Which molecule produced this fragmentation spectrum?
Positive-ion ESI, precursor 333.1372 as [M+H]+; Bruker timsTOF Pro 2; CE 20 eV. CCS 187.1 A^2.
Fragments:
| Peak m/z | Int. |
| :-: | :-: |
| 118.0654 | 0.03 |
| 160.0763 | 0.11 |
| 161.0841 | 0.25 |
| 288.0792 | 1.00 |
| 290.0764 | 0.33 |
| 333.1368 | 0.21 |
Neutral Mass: 332.1292
Precursor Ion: C18H22ClN2O2+
Neutral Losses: C2H7N (dimethylamine or ethylamine) to 288.0792
Formula: C18H21ClN2O2
Groups: amide, tertiary amine, benzene ring, aryl chloride
Smiles: CN(C)Cc1ccc(CNC(=O)COc2ccccc2Cl)cc1
